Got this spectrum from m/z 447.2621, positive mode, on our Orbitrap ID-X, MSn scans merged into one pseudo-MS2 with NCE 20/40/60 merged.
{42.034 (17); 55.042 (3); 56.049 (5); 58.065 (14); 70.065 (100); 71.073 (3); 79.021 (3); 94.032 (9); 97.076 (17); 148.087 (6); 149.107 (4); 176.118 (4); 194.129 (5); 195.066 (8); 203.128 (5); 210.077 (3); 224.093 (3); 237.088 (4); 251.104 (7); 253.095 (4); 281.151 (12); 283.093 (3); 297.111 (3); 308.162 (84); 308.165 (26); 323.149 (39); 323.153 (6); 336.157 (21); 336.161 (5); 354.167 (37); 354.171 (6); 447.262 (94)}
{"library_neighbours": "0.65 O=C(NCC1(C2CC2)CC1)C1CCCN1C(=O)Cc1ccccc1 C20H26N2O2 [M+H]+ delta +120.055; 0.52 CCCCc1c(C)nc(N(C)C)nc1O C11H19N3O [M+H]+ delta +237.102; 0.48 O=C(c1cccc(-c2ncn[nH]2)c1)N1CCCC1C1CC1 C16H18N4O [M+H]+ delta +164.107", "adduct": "[M+H]+", "formula": "C24H30N8O", "smiles": "CN1CCN(c2ccc(Nc3ncc4cc5n(c4n3)C3(CCCCC3)CNC5=O)nc2)CC1", "name": "Trilaciclib"}
